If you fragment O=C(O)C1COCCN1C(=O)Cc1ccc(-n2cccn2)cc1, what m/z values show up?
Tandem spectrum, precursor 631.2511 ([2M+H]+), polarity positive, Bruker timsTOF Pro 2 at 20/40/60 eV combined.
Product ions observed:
316.1300 / 100%, 185.0711 / 27%, 157.0761 / 21%, 132.0660 / 10%
